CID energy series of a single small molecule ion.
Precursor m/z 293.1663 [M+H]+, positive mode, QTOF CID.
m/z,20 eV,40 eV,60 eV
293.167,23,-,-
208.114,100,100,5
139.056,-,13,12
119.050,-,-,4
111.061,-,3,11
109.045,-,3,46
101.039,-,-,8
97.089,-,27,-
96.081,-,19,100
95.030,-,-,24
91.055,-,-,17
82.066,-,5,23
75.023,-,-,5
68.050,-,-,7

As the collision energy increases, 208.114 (C12H15FNO+) gives way to 96.081 (C6H10N+) as the dominant ion.
fragments: 208.114 C12H15FNO+; 139.056 C8H8FO+; 111.061 C7H8F+; 109.045 C7H6F+; 97.089 C6H11N+; 96.081 C6H10N+; 95.030 C6H4F+; 91.055 C7H7+
formula: C16H21FN2O2
smiles: O=C(NC1CC1)C1CCCN1CCOc1cccc(F)c1
